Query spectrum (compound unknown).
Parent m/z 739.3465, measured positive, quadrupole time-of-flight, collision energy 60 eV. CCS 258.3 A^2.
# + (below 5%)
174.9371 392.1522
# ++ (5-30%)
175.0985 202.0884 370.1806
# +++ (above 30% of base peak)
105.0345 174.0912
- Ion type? [2M+H]+
- Formula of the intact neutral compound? C20H23N3O4
- Contained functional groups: amide; phenol; benzene ring; piperidine; pyrrolidine
- Suggested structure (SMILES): O=C(C1CCCN1C(=O)c1ccccc1)N1CCC(c2cc(O)no2)CC1
